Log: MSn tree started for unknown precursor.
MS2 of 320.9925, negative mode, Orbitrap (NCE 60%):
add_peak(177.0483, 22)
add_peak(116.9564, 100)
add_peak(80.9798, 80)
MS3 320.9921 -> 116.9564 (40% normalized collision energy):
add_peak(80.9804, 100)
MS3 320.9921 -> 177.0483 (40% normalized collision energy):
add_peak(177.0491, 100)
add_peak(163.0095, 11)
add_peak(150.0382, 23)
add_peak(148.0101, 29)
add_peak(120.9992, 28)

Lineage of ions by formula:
C14H10ClN2OS2- -(C10H8N2OS)-> C4H2ClS-
Q: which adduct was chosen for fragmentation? [M-H]-. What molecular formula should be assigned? C14H11ClN2OS2. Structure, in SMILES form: c1cc(CC)c2nc(NC(=O)c3ccc(Cl)s3)sc2c1.
